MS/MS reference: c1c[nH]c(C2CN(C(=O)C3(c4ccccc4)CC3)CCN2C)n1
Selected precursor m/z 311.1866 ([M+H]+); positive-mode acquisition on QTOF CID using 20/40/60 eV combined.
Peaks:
LARGE (30-100%): m/z 115.0545 [C9H7+], 117.0700 [C9H9+], 243.1497 [C15H19N2O+]
MEDIUM (5-30%): m/z 69.0449 [C3H5N2+], 91.0543 [C7H7+], 98.0839 [C5H10N2+], 145.0649 [C10H9O+], 311.1873 [C18H23N4O+]
SMALL (0-5%): m/z 97.0762 [C5H9N2+]
CCS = 171.1
